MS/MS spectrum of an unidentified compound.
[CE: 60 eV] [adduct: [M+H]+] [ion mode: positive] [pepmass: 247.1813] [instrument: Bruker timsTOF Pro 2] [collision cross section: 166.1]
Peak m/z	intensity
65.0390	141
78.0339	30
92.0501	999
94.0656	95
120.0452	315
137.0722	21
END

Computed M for [M+H]+: 247.1813 - 1.0073 = 246.1740
Exam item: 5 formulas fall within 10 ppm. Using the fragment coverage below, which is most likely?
C12H23FN2O2 -1.4 ppm, 83%
C15H22N2O +3.3 ppm, 100%
C8H19FN8 +9.6 ppm, 15%
Best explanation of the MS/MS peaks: C15H22N2O (+3.3 ppm, RDBE 6).
Interpretation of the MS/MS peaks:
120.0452 C7H6NO+, loss of C8H17N
94.0656 C6H8N+, loss of C9H15NO
92.0501 C6H6N+, loss of C9H17NO
65.0390 C5H5+, loss of C10H18N2O
Rough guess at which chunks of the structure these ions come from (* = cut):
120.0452 *C(=O)c1cccnc1C
94.0656 *c1cccnc1C
92.0501 *c1cccnc1C
Identified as N-(2,2-dimethylcyclohexyl)-2-methylpyridine-3-carboxamide (C15H22N2O); SMILES: Cc1ncccc1C(=O)NC1CCCCC1(C)C
